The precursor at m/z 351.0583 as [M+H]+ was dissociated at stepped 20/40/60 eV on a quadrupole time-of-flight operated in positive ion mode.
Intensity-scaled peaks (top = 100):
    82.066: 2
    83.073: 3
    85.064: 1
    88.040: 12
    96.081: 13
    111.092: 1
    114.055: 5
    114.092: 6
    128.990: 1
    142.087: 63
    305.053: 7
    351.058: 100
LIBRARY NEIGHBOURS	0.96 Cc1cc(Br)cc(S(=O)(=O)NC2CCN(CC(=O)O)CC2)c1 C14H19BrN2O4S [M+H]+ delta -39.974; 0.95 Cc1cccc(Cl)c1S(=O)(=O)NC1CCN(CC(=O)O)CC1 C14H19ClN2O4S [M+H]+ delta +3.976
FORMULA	C13H16ClFN2O4S
PRECURSOR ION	C13H17ClFN2O4S+
FRAGMENTS	305.053 C12H15ClFN2O2S+; 142.087 C7H12NO2+; 114.092 C6H12NO+; 114.055 C5H8NO2+; 96.081 C6H10N+; 88.040 C3H6NO2+
RDBE	6
SMILES	O=C(O)CN1CCC(NS(=O)(=O)c2cc(F)cc(Cl)c2)CC1
